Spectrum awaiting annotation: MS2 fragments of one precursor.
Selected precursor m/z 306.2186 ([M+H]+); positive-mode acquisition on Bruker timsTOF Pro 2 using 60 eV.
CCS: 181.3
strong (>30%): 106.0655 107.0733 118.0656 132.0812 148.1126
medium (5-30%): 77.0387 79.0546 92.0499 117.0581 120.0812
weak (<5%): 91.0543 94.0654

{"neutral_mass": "305.2103", "formula": "C17H27N3O2", "smiles": "Cc1cccnc1C(NCC(=O)NC1CCOCC1)C(C)C"}
